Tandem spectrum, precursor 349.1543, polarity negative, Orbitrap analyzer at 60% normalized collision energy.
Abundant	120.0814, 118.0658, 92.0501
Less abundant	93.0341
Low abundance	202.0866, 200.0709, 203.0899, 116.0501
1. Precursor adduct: [M-H]-
2. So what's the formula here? C21H22N2O3
3. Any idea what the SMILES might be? CCc1cccc2c1c(O)c(C(=O)N(CC)c1ccccc1)c(=O)n2C
4. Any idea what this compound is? Paquinimod
